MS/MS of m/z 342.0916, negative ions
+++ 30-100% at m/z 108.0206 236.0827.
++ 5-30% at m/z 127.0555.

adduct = [M-H]-
candidate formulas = C17H17N3O3S (-0.5 ppm), C8H17F4N3O7 (-4.0 ppm), C22H14FNO2 (-5.8 ppm); 78 CHNOPSFCl formulas within 10 ppm
formula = C17H17N3O3S
fragments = 236.0827 C14H10N3O-, 127.0555 C10H7-, 108.0206 C4H2N3O-
smiles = CS(=O)(=O)CCn1ccc(NC(=O)c2ccc3ccccc3c2)n1
instrument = Bruker timsTOF Pro 2
collision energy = 40 eV
ccs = 187.5
